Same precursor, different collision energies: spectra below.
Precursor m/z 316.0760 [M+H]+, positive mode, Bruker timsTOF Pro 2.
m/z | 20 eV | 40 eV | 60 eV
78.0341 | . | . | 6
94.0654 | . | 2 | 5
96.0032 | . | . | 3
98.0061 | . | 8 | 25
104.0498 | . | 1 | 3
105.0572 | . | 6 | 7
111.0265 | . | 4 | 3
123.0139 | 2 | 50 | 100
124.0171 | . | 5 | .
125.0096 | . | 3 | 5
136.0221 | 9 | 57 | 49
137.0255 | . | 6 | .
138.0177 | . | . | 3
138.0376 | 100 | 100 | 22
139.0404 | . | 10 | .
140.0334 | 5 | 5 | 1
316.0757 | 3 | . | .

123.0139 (C6H5NS+) becomes the base peak at high energy, while 138.0376 (C7H8NS+) holds that role at low energy.
fragments	138.0376 C7H8NS+; 136.0221 C7H6NS+; 123.0139 C6H5NS+; 98.0061 C4H4NS+
formula	C15H13N3O3S
smiles	O=C(NC(c1nccs1)C1CC1)c1cc(-c2ccco2)on1
